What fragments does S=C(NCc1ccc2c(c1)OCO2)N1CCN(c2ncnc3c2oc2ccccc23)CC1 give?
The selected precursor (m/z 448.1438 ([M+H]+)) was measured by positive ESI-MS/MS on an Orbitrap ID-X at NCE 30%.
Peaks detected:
```
mz:135.0443; i:100; assignment:C8H7O2+
mz:255.1247; i:59; assignment:C14H15N4O+
mz:212.0825; i:7; assignment:C12H10N3O+
mz:297.0812; i:4; assignment:C15H13N4OS+
```
